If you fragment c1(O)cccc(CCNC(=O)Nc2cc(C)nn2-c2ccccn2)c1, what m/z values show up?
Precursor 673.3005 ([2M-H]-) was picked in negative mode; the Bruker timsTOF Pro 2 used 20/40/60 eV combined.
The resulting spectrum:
minor (up to 5%): m/z 216.089
moderate (5 to 30%): m/z 136.076, 162.056, 173.083
major (over 30%): m/z 336.147
CCS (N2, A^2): 243.2
